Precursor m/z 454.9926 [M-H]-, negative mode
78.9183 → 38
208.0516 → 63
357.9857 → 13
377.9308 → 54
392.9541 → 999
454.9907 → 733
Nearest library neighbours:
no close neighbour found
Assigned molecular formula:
C17H15BrClFN4O3
Can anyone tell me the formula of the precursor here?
C17H14BrClFN4O3-
Which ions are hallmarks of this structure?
78.9183 = bromide
State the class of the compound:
Organoheterocyclic compounds / Benzimidazoles
Compound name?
Selumetinib
Propose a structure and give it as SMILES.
Cn1cnc2c(F)c(Nc3ccc(Br)cc3Cl)c(C(=O)NOCCO)cc21
Instrument:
Orbitrap ID-X
Which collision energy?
20% (normalized)
